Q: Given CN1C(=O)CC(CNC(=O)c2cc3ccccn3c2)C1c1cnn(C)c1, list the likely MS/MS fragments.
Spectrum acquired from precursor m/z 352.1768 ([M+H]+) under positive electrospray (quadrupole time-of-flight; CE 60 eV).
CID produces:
strong (>30%): 144.0448 [C9H6NO+] 116.0498 [C8H6N+]
medium (5-30%): 133.0764 [C8H9N2+] 121.0763 [C7H9N2+] 110.0607 [C6H8NO+] 94.0654 [C6H8N+] 89.0391
weak (<5%): 106.0659 [C7H8N+]
